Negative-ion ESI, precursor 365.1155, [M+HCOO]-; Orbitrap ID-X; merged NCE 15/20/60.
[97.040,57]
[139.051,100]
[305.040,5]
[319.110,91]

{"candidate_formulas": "C16H17FN2O4 (+0.2 ppm), C8H21FN4O6S (+2.2 ppm), C11H17F5N2O3 (+4.3 ppm); 30 CHNOPSFCl formulas within 5 ppm", "formula": "C16H17FN2O4", "fragments": "319.110 C16H16FN2O4-, 97.040 C4H5N2O-", "neutral_losses": "CH2O2 (formic acid from the adduct) to 319.110", "class": "Halobenzenes", "smiles": "COC(=O)C1C(c2cccc(F)c2)c2c([nH][nH]c2=O)CC1(C)O", "name": "methyl 4-(3-fluorophenyl)-3,6-dihydroxy-6-methyl-4,5,6,7-tetrahydro-1H-indazole-5-carboxylate"}
